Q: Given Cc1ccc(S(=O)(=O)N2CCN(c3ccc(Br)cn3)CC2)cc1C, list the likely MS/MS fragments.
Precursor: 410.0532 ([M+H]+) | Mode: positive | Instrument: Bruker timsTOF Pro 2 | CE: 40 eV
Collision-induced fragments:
- dominant: 172.971
- intermediate: 105.071 184.970 200.985 171.963 185.977 68.049
- minor: 198.987 198.970 225.997 240.015 241.019
CCS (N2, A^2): 187.5
